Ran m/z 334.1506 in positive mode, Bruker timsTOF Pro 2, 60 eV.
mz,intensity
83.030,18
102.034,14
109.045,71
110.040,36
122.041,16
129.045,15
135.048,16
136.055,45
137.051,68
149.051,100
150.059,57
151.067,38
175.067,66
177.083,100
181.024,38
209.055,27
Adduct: [M+H]+
Neutral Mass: 333.1423
Formula: C16H20FN5S
Precursor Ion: C16H21FN5S+
Smiles: CCn1c(CSc2nncn2C(C)(C)C)nc2c(F)cccc21
